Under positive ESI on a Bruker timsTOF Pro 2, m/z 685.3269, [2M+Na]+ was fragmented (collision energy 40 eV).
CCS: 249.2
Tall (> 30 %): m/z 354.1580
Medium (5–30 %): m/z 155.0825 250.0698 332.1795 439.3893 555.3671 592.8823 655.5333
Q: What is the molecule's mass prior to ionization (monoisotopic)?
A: 331.1696
Q: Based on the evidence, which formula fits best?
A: C18H22FN3O2
